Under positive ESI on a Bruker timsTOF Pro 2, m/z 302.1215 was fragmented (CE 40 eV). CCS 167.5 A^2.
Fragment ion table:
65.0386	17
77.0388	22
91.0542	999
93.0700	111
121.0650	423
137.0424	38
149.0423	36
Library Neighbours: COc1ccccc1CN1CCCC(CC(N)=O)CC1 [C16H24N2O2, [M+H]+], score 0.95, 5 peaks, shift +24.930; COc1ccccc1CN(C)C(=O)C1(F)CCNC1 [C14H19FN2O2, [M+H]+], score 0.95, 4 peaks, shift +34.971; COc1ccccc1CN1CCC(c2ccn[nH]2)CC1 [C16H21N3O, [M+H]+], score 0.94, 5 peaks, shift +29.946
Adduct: [M+H]+
Formula: C17H19NO2S
Precursor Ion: C17H20NO2S+
Fragments: 121.0650 C8H9O+; 93.0700 C7H9+; 91.0542 C7H7+
Diagnostic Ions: 91.0542 = benzyl/tropylium, 77.0388 = phenyl
Smiles: c1ccc(CNC(=O)CSc2ccc(C)cc2)c(OC)c1
